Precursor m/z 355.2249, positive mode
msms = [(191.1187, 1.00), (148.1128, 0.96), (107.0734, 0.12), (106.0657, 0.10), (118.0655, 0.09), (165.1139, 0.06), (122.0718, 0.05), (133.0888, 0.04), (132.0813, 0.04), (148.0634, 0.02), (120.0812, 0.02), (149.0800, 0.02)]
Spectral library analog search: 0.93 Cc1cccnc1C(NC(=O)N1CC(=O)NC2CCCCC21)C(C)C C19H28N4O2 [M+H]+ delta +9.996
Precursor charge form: [M+H]+
Formulas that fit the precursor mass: C16H35O6P (+1.4 ppm), C19H26N6O (+2.3 ppm), C24H28F2 (+4.8 ppm), C21H35ClS (+8.0 ppm), C20H31FO4 (-8.5 ppm); 34 CHNOPSFCl formulas within 10 ppm
Which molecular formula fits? C19H26N6O
Give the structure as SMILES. Cc1cccnc1C(NC(=O)N1CCN(c2ncccn2)CC1)C(C)C
MS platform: Bruker timsTOF Pro 2
Energy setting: stepped 20/40/60 eV
CCS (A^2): 190.8
